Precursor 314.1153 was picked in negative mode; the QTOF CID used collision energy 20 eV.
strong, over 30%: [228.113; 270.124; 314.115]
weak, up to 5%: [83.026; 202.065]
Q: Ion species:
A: [M-H]-
Q: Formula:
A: C16H17N3O4
Q: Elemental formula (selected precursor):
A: C16H16N3O4-
Q: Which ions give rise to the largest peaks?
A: 270.124 C15H16N3O2-, 228.113 C13H14N3O-
Q: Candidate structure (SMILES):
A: Cc1nc(-c2cccc(C(=O)N3CCCC(C(=O)O)C3)c2)no1
